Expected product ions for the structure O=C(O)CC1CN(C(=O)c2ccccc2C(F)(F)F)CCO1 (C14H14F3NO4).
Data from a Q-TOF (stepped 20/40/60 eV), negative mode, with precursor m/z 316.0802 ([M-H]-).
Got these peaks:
BIG PEAKS (above 30% of base peak): 145.027 [C7H4F3-]. MID-SIZE PEAKS (5-30%): 157.053 [C10H7NO-] 158.062 [C10H8NO-] 172.075 [C11H10NO-] 189.017 232.058 [C13H8F2NO-] 316.079 [C14H13F3NO4-]. SMALL PEAKS (below 5%): 143.051 160.072 202.086 [C10H11F3N-].
